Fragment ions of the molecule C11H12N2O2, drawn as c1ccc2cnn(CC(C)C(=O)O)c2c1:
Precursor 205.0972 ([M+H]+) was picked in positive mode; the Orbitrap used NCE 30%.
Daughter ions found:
LARGE [30-100%]: 69.033 131.060
MEDIUM [5-30%]: 41.039 187.086
SMALL [0-5%]: 159.092
